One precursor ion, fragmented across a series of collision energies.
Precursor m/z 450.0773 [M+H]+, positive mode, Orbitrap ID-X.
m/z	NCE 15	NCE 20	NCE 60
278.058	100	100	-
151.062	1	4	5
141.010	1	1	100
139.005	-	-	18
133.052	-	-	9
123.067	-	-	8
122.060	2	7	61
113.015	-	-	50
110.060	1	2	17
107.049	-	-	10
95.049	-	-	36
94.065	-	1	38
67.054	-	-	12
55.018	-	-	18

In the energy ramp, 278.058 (C14H13ClNO3+) starts as the base peak and 141.010 (C7H6ClO+) ends as it.
Molecular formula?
C21H20ClNO6S
Which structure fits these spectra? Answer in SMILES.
COc1ccc(S(=O)(=O)C(CNC(=O)COc2ccc(Cl)cc2)c2ccco2)cc1
